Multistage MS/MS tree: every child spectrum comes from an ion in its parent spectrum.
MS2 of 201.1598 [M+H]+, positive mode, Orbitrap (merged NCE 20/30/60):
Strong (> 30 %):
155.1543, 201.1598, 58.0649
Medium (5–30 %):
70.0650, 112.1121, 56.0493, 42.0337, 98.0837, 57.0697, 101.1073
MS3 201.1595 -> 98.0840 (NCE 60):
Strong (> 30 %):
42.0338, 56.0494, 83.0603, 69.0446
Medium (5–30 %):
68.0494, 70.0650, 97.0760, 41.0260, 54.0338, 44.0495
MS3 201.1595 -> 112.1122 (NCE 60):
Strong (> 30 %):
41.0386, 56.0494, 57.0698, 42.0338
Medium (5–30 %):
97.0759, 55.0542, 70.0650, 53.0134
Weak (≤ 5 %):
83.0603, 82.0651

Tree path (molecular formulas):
C10H21N2O2+ -(C5H11O2)-> C5H10N2+
C10H21N2O2+ -(C3H7NO2)-> C7H14N+
FORMULA	C10H20N2O2
SMILES	CC(C)C(C(=O)O)N1CCN(C)CC1
